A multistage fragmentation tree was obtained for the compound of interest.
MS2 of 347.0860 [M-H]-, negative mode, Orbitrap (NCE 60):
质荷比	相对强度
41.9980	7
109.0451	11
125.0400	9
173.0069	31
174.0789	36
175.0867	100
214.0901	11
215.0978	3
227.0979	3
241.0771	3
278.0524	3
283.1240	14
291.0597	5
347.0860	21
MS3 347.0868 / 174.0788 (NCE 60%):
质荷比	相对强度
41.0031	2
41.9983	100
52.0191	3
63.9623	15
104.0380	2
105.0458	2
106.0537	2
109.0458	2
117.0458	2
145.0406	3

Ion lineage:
C17H16FN2O3S-, minus C7H6FO2S gives C10H10N2O-
From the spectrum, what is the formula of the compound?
C17H17FN2O3S
What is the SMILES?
Cc1cc(S(=O)(=O)Nc2ccc(N3CCCC3=O)cc2)ccc1F
